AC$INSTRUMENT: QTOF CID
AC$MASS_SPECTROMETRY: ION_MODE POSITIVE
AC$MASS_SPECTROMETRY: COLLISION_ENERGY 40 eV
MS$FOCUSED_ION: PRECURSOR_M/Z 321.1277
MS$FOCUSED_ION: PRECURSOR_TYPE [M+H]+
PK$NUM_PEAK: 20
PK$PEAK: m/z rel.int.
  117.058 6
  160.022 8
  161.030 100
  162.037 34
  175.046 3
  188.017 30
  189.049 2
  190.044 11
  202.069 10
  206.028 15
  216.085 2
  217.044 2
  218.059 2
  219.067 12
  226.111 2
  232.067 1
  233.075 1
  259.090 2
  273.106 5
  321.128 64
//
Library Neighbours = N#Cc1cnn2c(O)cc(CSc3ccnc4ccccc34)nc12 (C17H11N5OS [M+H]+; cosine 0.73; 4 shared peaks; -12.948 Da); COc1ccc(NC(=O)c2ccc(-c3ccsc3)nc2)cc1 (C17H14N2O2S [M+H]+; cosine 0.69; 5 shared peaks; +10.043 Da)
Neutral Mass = 320.1195
Formula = C16H20N2O3S
Precursor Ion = C16H21N2O3S+
Smiles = CN(CC(C)(CO)CO)C(=O)c1ccc(-c2cccnc2)s1
